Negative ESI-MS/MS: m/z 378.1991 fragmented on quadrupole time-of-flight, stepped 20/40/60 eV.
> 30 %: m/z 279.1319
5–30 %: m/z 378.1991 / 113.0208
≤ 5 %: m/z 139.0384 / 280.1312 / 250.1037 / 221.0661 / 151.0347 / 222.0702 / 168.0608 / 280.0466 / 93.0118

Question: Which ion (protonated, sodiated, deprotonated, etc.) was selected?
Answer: [M-H]-
Question: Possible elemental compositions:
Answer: C20H27F2N3O2 (-2.0 ppm), C18H26F5N3 (+4.5 ppm), C13H29F4N5OS (+9.2 ppm), C22H34ClNS (-9.7 ppm); 45 CHNOPSFCl formulas within 10 ppm
Question: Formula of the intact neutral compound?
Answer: C20H27F2N3O2
Question: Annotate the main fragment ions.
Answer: 279.1319 C15H17F2N2O-; 139.0384 C8H5F2-; 113.0208 C6H3F2-
Question: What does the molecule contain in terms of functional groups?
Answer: amide; urea; benzene ring; piperidine; aryl fluoride
Question: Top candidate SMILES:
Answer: CC(C)CNC(=O)N1CCCC(C(=O)N2CCc3c(F)cc(F)cc3C2)C1
Question: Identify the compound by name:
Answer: 3-(5,7-difluoro-1,2,3,4-tetrahydroisoquinoline-2-carbonyl)-N-(2-methylpropyl)piperidine-1-carboxamide
